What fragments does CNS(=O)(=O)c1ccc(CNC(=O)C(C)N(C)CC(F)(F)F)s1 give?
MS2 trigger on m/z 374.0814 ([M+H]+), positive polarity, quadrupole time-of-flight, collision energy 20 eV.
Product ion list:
Ion m/z	I(rel)
140.069	1.00
190.000	0.18
374.082	0.08
126.037	0.06
191.996	0.02
CCS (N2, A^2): 181.1
